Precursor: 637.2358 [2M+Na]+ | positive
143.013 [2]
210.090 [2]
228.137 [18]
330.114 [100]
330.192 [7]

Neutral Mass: 307.1242
Formula: C16H21NO3S
Fragments: 330.114 C16H21NNaO3S+; 228.137 C15H18NO+
Groups: amide; sulfone; benzene ring
Smiles: CC(CS(C)(=O)=O)N(C)C(=O)c1ccc2c(c1)CCC=C2
Instrument: Bruker timsTOF Pro 2
Collision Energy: 40 eV
Ccs: 245.2
